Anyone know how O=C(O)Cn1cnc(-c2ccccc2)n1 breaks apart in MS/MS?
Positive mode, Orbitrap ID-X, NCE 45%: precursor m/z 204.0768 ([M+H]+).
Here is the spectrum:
strong (>30%): 104.0495 131.0605 146.0714 [C8H8N3+]
medium (5-30%): 119.0606 158.0716 [C9H8N3+] 204.0772 [C10H10N3O2+]
weak (<5%): 55.0291 95.0492
